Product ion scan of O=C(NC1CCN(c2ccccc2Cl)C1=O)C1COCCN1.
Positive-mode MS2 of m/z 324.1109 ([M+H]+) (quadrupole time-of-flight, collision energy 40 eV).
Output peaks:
86.0603:99 140.0267:100 193.0531:2 211.0639:8
Ion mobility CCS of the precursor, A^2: 171.5
